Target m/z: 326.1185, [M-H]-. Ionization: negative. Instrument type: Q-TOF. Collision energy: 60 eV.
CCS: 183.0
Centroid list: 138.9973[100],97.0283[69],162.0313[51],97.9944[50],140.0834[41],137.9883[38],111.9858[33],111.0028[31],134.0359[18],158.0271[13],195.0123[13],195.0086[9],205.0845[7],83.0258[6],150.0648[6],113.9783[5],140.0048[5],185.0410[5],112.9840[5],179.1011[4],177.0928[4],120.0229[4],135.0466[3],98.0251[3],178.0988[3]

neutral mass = 327.1253
precursor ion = C14H20N3O4S-
fragments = 158.0271 C6H8NO2S-; 140.0048 C5H4N2OS-; 138.9973 C5H3N2OS-; 111.9858 C4H2NOS-; 111.0028 C4H3N2S-; 98.0251 C4H4NO2-; 97.9944 C3H2N2S-; 83.0258 C3H3N2O-
formula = C14H21N3O4S
rdbe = 6
groups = ester, amide, thiazole
smiles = O=C(Cc1csc(NC(=O)C(NC(C)=O)C(C)C)n1)OCC
